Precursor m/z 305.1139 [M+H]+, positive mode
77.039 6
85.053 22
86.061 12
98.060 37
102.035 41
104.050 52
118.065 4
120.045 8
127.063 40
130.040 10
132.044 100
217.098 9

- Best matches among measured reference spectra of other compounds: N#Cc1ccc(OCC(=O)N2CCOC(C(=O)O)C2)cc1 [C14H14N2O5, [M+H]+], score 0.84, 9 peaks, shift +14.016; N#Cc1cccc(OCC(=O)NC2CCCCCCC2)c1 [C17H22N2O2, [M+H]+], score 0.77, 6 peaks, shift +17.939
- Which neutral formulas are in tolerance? C12H17FN2O6 (-1.4 ppm), C8H13F5N6O (-1.6 ppm), C15H16N2O5 (+2.3 ppm); 48 CHNOPSFCl formulas within 10 ppm
- Which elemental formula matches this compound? C15H16N2O5
- Ion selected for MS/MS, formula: C15H17N2O5+
- Label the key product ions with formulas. 217.098 C12H13N2O2+, 132.044 C8H6NO+, 127.063 C6H9NO2+, 104.050 C7H6N+, 102.035 C7H4N+, 98.060 C5H8NO+, 86.061 C4H8NO+, 85.053 C4H7NO+
- Name: 2-{4-[2-(4-cyanophenoxy)acetyl]morpholin-3-yl}acetic acid
- Enter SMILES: N#Cc1ccc(OCC(=O)N2CCOCC2CC(=O)O)cc1
- Instrument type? Bruker timsTOF Pro 2
- Collision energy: 40 eV
